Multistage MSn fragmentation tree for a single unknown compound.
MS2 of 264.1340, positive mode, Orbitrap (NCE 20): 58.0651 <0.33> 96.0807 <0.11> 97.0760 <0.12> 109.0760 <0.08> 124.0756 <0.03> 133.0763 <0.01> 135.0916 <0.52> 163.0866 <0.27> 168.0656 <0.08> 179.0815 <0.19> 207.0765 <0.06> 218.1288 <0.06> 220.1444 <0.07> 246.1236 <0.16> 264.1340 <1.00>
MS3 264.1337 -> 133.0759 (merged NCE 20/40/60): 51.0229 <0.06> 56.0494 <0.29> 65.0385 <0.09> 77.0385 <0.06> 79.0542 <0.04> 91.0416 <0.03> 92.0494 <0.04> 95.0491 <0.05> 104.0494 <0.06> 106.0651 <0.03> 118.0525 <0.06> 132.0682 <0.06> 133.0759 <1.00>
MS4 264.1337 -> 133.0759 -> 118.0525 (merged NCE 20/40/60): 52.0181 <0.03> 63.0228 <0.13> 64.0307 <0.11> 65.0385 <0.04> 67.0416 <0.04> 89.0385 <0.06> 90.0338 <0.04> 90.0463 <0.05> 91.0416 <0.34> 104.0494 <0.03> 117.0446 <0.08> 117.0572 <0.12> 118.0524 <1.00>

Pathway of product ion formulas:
C13H18N3O3+ -(C5H9NO3)-> C8H9N2+ -(CH3)-> C7H6N2+
1. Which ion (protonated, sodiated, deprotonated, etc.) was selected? [M+H]+
2. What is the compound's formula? C13H17N3O3
3. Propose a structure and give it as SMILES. Cc1c(C2C(C(=O)O)CC(=O)N2C2CC2)cnn1C
